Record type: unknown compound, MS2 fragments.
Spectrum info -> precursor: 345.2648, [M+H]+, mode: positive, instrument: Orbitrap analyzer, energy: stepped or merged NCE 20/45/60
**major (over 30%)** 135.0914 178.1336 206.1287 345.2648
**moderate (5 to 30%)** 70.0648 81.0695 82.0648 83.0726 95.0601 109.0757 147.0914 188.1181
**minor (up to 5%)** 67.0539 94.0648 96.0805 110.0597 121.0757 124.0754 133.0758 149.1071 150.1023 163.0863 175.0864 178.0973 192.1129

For [M+H]+ the neutral molecule weighs 345.2648 - 1.0073 = 344.2575.
Considering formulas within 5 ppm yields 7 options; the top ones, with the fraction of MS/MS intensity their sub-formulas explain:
C20H32N4O -0.3 ppm, 100%
C20H40S2 +1.1 ppm, 3%
C17H33FN4O2 -3.6 ppm, 26%
C13H29FN10 +4.2 ppm, 57%
Result: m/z 178.0973 explained (C9H12N3O+, C20H32N4O); not explained (C13H29FN10).
Scoring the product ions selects C20H32N4O (mass error -0.3 ppm, RDBE 7).
Main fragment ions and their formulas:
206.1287 C11H16N3O+, loss of C9H17N
178.1336 C10H16N3+, loss of C10H17NO
147.0914 C9H11N2+, loss of C11H22N2O
135.0914 C8H11N2+, loss of C12H22N2O
95.0601 C5H7N2+, loss of C15H26N2O
83.0726 C5H9N+, loss of C15H24N3O
82.0648 C5H8N+, loss of C15H25N3O
This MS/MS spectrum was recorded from CN1CCC(C(=O)NCC2CCC3(CC2)CC3)C(c2ccnn2C)C1, which has the formula C20H32N4O.
